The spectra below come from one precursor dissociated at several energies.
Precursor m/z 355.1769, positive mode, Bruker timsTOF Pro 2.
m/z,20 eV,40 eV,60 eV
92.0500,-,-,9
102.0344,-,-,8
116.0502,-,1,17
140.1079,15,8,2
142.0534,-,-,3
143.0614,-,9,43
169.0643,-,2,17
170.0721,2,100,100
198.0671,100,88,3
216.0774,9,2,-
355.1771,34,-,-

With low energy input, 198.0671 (C11H8N3O+) is the prominent product ion; with high energy input, 170.0721 (C10H8N3+) is.
1. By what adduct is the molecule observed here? [M+H]+
2. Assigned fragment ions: 198.0671 C11H8N3O+; 170.0721 C10H8N3+; 169.0643 C12H9O+; 143.0614 C9H7N2+; 140.1079 C8H14NO+; 116.0502 C8H6N+
3. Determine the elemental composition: C19H22N4O3
4. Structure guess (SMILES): O=C(O)CCC1CCCCN1C(=O)c1cccc(Nc2cnccn2)c1
5. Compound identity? 3-(1-{3-[(pyrazin-2-yl)amino]benzoyl}piperidin-2-yl)propanoic acid
